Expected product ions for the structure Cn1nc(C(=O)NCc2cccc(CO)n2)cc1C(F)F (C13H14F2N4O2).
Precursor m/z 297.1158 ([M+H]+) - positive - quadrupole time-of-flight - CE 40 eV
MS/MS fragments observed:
77.0396 7
79.0554 6
92.0506 3
93.0582 2
94.0659 2
122.0608 6
159.0374 100 C6H5F2N2O+
250.0791 2 C12H10F2N3O+
Ion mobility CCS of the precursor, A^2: 167.9
